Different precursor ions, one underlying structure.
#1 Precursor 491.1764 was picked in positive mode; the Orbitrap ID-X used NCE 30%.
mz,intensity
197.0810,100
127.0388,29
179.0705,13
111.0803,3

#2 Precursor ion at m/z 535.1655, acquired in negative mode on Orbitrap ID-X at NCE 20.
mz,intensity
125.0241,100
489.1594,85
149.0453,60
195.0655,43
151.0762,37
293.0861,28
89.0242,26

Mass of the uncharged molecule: 490.1691 from 491.1764 as [M+H]+; 490.1673 from 535.1655 as [M+HCOO]-.
formula: C21H30O13
fragments: from the [M+H]+ precursor, 197.0810 C10H13O4+, 179.0705 C10H11O3+, 127.0388 C6H7O3+
class: Organic oxygen compounds > Organooxygen compounds > Carbohydrates and carbohydrate conjugates
smiles: C12CCOC(=O)C1=COC(OC1OC(COC3OCC(O)(CO)C3O)C(O)C(O)C1O)C2C=C
name: 6'-O-beta-D-Apiofuranosylsweroside
